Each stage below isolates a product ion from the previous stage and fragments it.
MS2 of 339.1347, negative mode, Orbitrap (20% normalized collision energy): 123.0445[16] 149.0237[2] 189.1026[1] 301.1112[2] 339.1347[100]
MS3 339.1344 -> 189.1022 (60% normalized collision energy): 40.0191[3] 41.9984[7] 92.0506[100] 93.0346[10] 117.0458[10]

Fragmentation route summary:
C19H19N2O4- -(C8H6O3)-> C11H13N2O-
{"adduct": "[M-H]-", "formula": "C19H20N2O4", "smiles": "Cc1cc(=O)oc(C)c1C(=O)Nc1ccccc1C(=O)N1CCCC1"}
